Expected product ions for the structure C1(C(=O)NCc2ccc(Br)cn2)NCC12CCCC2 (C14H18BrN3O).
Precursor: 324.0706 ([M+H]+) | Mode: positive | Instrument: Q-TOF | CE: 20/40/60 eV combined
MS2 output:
tall:
324.071	169.960	109.065	110.097	186.987	295.045
medium:
79.055	307.045
Collision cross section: 172.5
